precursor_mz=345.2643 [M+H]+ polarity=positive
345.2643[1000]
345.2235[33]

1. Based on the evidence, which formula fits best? C20H32N4O
2. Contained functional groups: tertiary amine; pyrrolidine
3. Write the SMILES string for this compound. CC(C)(C)c1ccc(N2CC3CN(CC4CCCOC4)CC3C2)nn1
4. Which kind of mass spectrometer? Orbitrap ID-X
5. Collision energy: 20% (normalized)
